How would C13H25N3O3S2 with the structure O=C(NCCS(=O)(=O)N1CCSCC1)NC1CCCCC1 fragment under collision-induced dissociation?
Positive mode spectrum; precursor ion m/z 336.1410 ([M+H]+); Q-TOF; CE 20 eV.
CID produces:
m/z INTENSITY annotation
211.0576 100 C6H15N2O2S2+
233.0962 79 C9H17N2O3S+
104.0529 14 C4H10NS+
213.0539 11
235.0934 5
151.0174 3 C3H7N2O3S+
Collision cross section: 182.4
